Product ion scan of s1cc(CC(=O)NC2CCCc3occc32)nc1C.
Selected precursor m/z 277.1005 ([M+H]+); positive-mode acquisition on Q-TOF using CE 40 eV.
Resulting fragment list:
Big peaks [above 30% of base peak]: m/z 121.066 [C8H9O+]
Mid-size peaks [5-30%]: m/z 77.040 [C6H5+],91.055 [C7H7+],93.071 [C7H9+],103.055 [C8H7+],112.022 [C5H6NS+]
Small peaks [below 5%]: m/z 140.017 [C6H6NOS+],157.045 [C6H9N2OS+]
